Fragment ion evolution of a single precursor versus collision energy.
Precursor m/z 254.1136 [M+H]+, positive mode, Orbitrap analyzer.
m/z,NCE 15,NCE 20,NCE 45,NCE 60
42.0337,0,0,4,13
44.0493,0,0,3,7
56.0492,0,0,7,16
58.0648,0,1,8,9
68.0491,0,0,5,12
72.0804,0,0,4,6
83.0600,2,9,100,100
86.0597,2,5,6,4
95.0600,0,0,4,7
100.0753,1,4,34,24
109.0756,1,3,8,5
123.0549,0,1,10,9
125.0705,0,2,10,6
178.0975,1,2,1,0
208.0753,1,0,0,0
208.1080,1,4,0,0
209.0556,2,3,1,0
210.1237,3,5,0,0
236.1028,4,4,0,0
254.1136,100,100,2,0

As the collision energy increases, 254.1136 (C11H16N3O4+) gives way to 83.0600 (C4H7N2+) as the dominant ion.
Identify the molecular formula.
C11H15N3O4
Inferred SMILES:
CCN1C(=O)COC(C(=O)O)C1c1ccnn1C
